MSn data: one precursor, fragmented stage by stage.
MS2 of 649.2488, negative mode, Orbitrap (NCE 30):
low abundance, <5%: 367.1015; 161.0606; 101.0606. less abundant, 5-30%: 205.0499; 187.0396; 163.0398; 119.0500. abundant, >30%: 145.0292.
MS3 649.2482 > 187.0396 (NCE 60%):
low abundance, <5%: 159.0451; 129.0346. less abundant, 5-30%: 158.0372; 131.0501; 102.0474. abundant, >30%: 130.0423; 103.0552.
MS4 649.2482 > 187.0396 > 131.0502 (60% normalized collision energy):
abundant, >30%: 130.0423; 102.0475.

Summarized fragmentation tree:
C32H41O14- -(C21H34O11)-> C11H7O3- -(C2O2)-> C9H7O-
- Precursor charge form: [M-H]-
- Which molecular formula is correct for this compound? C32H42O14
- Enter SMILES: O=C(C)OCC1(O)CCC2C(COC3OC(CO)C(O)C(O)C3OC(=O)C=Cc3ccc(O)cc3)=COC(OC(=O)CC(C)C)C21
